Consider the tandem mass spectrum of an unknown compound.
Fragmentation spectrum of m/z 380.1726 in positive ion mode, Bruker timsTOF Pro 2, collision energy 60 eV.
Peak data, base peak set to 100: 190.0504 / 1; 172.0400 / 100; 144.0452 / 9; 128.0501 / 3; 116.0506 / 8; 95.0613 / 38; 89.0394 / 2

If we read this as [M+H]+, the neutral should be 380.1726 - 1.0073 = 379.1653 Da.
Exam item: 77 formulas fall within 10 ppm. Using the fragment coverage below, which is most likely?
C17H22FN5O4 -0.7 ppm, 100%
C18H26N3O4P -2.0 ppm, 100%
C20H21N5O3 +2.3 ppm, 100%
C19H26ClN3O3 -2.5 ppm, 100%
C15H22ClN9O +4.6 ppm, 100%
Parsimony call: C20H21N5O3 (+2.3 ppm, RDBE 13) beats C17H22FN5O4, which covers the fragments equally but needs more heteroatom kinds.
Candidate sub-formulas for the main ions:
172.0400 C10H6NO2+, loss of C10H16N4O
144.0452 C9H6NO+, loss of C11H16N4O2
116.0506 C8H6N+, loss of C12H16N4O3
95.0613 C5H7N2+, loss of C15H15N3O3
Everything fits c1nc2ccccc2c(O)c1C(=O)NCC(=O)N(Cc1nccn1C)C1CC1, a C20H21N5O3 molecule.
